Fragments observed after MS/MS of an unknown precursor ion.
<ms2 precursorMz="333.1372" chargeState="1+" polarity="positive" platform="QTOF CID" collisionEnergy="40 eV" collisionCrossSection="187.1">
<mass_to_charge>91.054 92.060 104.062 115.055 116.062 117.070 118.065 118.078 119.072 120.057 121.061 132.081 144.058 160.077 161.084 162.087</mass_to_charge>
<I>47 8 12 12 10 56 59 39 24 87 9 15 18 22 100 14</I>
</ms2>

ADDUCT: [M+H]+
NEUTRAL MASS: 332.1292
PRECURSOR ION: C18H22ClN2O2+
FRAGMENTS: 160.077 C10H10NO+, 118.078 C9H10+, 118.065 C8H8N+, 117.070 C9H9+, 91.054 C7H7+
FORMULA: C18H21ClN2O2
SMILES: Clc1ccccc1OCC(=O)NCc1ccc(CN(C)C)cc1
